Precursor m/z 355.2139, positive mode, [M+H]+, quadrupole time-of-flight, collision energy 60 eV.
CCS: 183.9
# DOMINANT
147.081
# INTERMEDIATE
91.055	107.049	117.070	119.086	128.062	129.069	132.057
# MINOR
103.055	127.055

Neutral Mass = 354.2056
Precursor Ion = C20H27N4O2+
Fragments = 147.081 C10H11O+; 119.086 C9H11+; 91.055 C7H7+
Diagnostic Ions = 107.049 = hydroxybenzyl, 91.055 = benzyl/tropylium
Formula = C20H26N4O2
Rdbe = 10
Groups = methoxy; tertiary amine; benzene ring; pyrrolidine
Smiles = C1COc2ccc(CCN3CC(OC)CC3c3nnc4n3CCC4)cc21
